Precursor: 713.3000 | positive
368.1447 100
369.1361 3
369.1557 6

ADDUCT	[2M+Na]+
NEUTRAL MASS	345.1552
FORMULA	C17H22F3NO3
INSTRUMENT	Bruker timsTOF Pro 2
COLLISION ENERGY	40 eV
CCS	262.0
